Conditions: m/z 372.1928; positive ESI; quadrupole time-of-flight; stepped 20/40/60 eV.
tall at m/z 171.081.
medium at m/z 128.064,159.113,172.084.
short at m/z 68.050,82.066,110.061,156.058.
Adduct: [M+H]+. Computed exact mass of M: 371.1845. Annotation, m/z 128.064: C10H8+. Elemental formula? C20H25N3O4. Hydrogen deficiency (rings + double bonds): 10. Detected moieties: amide, alcohol, methoxy, urea, benzene ring, pyrrolidine. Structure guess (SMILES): CNC(=O)CC1CN(C(=O)NCc2cc(OC)c3ccccc3c2)CC1O.
